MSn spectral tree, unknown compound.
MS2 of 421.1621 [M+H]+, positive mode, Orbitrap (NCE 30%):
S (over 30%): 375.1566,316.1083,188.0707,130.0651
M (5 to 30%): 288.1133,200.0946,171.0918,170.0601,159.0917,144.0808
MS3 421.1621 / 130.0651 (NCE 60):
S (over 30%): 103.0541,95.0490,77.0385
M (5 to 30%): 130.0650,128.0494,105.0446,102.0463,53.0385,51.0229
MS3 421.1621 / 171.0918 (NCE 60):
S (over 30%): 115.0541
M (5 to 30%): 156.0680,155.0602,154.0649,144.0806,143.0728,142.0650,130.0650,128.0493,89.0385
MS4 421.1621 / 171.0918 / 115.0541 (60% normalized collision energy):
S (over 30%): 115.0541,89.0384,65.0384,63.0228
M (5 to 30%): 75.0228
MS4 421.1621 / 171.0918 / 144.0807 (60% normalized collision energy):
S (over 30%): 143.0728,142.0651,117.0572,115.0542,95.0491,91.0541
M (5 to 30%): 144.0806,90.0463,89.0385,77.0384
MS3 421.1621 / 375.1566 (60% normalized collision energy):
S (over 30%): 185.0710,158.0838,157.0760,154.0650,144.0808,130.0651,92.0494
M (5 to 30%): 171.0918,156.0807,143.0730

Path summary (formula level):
C21H21N6O4+, minus C12H13N5O4 gives C9H8N+
C21H21N6O4+, minus C10H10N4O4 gives C11H11N2+, minus C2H4N2 gives C9H7+
C21H21N6O4+, minus C10H10N4O4 gives C11H11N2+, minus CHN gives C10H10N+
C21H21N6O4+, minus CH2O2 gives C20H19N6O2+
Best-fit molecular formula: C21H20N6O4. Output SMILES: Cn1nnc(-c2ccc(OCC(=O)NC(Cc3c[nH]c4ccccc34)C(=O)O)cc2)n1.
